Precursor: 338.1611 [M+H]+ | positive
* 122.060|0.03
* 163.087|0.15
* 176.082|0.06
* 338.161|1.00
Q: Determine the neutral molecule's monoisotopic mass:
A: 337.1539
Q: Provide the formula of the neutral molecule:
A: C18H19N5O2
Q: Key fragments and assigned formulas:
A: 176.082 C9H10N3O+; 163.087 C9H11N2O+
Q: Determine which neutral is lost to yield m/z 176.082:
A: C9H10N2O
Q: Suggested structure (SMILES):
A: Cc1ncc(C(=O)Oc2ccc(-c3ncn(C)n3)cc2)c(C(C)C)n1
Q: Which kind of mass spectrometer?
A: Orbitrap ID-X
Q: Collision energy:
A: NCE 20%
